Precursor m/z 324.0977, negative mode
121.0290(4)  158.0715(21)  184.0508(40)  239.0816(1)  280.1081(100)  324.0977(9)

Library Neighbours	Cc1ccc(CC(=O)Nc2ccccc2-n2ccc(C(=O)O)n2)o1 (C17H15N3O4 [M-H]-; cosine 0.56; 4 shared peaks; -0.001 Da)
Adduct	[M-H]-
Neutral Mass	325.1063
Formula	C17H15N3O4
Fragments	280.1081 C16H14N3O2-, 184.0508 C10H6N3O-, 158.0715 C9H8N3-, 121.0290 C7H5O2-
Rdbe	12
Smiles	Cc1ccc(CC(=O)Nc2cccc(-n3ccc(C(=O)O)n3)c2)o1
Instrument	Orbitrap ID-X
Collision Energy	NCE 20
